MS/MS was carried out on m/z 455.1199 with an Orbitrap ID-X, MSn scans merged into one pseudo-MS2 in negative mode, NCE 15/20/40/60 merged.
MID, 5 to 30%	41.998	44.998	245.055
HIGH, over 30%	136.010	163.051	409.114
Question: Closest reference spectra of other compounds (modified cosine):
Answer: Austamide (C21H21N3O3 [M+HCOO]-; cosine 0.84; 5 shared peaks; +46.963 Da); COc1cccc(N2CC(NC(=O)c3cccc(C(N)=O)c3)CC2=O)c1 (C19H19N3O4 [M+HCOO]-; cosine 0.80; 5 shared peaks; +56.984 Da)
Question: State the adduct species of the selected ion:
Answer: [M+HCOO]-
Question: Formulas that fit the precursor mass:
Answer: C21H19FN4O2S (+1.0 ppm), C11H17F3N10O2S (+2.0 ppm), C11H26ClF2N6O2PS (-3.7 ppm); 102 CHNOPSFCl formulas within 5 ppm
Question: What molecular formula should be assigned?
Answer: C21H19FN4O2S
Question: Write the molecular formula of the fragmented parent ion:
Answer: C22H20FN4O4S-
Question: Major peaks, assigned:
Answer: 409.114 C21H18FN4O2S-, 245.055 C13H10FN2S-, 163.051 C8H7N2O2-, 136.010 C6H4N2S-, 41.998 CNO-
Question: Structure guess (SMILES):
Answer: Cc1nn(Cc2ccc(F)cc2)c2sc(C(=O)NCCc3ccc(=O)[nH]c3)cc12
